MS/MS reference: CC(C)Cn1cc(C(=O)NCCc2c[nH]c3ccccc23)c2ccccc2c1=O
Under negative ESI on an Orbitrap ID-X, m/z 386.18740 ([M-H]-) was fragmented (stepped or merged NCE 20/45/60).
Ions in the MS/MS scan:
peaks = [
    (41.99792, 790, "CNO-"),
    (144.04428, 340, "C9H6NO-"),
    (185.07048, 35, "C11H9N2O-"),
    (198.09080, 35, "C13H12NO-"),
    (200.10634, 24, "C13H14NO-"),
    (243.11193, 107, "C14H15N2O2-"),
    (386.18491, 999, "C24H24N3O2-")
]
